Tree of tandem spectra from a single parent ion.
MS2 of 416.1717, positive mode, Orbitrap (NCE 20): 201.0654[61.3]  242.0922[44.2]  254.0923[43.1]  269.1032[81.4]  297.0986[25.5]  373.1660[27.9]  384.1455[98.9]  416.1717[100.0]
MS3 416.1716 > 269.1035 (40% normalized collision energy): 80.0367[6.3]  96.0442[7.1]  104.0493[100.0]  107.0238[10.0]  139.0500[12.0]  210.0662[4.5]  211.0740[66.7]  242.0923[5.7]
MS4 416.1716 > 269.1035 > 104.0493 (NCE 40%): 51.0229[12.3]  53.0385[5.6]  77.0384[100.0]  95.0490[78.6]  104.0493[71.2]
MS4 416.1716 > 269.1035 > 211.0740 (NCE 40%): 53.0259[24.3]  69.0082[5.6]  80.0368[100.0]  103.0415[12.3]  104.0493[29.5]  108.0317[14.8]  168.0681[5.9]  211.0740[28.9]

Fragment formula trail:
C23H22N5O3+ -(C9H9NO)-> C14H13N4O2+ -(C7H7N3O2)-> C7H6N+
Precursor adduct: [M+H]+. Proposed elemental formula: C23H21N5O3. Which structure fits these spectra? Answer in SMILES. c1cccc2c1N(C(=O)Cn1nc3cc(COC)nc(-c4ccccc4)n3c1=O)CC2.
